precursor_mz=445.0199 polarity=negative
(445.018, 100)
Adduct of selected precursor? [M-H]-. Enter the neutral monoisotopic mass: 446.0274. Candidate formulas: C16H11Cl2F3N6O2 (-0.2 ppm), C19H15ClN4O3S2 (-0.5 ppm), C19H7ClN8O4 (-1.6 ppm); 205 CHNOPSFCl formulas within 5 ppm. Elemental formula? C19H15ClN4O3S2. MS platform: Orbitrap ID-X. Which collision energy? 20% (normalized).
